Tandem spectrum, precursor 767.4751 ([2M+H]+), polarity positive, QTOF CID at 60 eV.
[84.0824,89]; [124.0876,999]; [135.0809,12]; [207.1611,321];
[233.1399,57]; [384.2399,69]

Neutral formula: C21H29N5O2. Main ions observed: 384.2399 C21H30N5O2+; 233.1399 C12H17N4O+; 207.1611 C11H19N4+; 124.0876 C6H10N3+; 84.0824 C5H10N+. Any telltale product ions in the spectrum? 84.0824 = tetrahydropyridinium (piperidine type). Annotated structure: C1CCCc2nnc(C3CCCCN3C(=O)NCc3ccccc3OCC)n21.
